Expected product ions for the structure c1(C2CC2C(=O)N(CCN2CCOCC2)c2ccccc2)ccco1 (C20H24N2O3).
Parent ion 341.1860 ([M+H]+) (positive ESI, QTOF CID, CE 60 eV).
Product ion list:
strong (>30%): 77.0390 [C6H5+] 79.0546 [C6H7+] 107.0496 [C7H7O+] 172.0763 [C11H10NO+]
medium (5-30%): 118.0654 [C8H8N+] 120.0811 [C8H10N+] 128.0498 [C9H6N+] 135.0443 [C8H7O2+] 180.0812 [C13H10N+]
weak (<5%): 81.0339 [C5H5O+] 91.0545 [C7H7+] 103.0549 [C8H7+] 114.0919 [C6H12NO+] 146.0599 [C9H8NO+] 210.0912 [C14H12NO+] 224.1085 [C15H14NO+]
